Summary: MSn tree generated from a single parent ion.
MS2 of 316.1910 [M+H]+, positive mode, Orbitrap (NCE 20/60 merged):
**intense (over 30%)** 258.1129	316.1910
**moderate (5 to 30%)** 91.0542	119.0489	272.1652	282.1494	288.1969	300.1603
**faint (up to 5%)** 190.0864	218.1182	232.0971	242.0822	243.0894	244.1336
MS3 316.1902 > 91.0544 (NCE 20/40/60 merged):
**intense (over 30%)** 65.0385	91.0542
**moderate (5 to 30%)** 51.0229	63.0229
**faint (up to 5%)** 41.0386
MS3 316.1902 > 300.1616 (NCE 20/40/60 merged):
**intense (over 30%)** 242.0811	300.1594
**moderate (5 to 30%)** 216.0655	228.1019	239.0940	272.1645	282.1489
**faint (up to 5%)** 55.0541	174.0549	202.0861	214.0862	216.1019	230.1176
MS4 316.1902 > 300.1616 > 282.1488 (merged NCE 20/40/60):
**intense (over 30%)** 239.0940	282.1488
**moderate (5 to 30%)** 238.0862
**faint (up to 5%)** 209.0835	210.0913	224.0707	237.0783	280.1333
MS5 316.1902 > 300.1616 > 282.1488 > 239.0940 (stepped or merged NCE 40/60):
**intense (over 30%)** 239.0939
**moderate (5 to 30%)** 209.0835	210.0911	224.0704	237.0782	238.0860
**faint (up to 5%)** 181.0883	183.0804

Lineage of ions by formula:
C19H26NO3+ -(C12H19NO3)-> C7H7+
C19H26NO3+ -(CH4)-> C18H22NO3+ -(H2O)-> C18H20NO2+ -(C3H7)-> C15H13NO2+
formula	C19H25NO3
smiles	C(C)(C)CC1CN2CCc3cc(OC)c(OC)cc3C2=CC1=O
